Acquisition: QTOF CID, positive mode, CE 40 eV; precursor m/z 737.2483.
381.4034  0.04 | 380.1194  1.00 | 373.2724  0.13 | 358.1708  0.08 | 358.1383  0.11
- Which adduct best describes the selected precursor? [2M+Na]+
- what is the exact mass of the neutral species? 357.1300
- What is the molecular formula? C16H18F3N3O3
